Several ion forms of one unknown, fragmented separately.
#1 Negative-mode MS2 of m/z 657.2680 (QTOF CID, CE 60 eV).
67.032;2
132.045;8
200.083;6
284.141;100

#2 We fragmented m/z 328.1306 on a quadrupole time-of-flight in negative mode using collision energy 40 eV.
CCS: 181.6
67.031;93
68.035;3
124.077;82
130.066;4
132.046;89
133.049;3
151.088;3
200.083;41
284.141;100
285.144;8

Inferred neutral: 329.1376 from 657.2680 as [2M-H]-; 329.1379 from 328.1306 as [M-H]-
FORMULA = C17H19N3O4
FRAGMENTS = from the [M-H]- precursor, 284.141 C16H18N3O2-; 200.083 C11H10N3O-; 132.046 C8H6NO-; 124.077 C7H10NO-; 67.031 C3H3N2-
SMILES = O=C(O)Cc1cccc(NC(=O)c2ccn(C3CCOCC3)n2)c1
